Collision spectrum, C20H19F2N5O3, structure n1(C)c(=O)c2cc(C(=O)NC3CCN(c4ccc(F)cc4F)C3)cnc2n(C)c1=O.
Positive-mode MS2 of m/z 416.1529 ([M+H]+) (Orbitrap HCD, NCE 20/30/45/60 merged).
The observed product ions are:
# Mass|rel_int
105.045|2
133.040|6
140.031|5
161.035|36
162.066|3
182.078|15
190.061|13
208.072|3
218.056|100
416.153|19
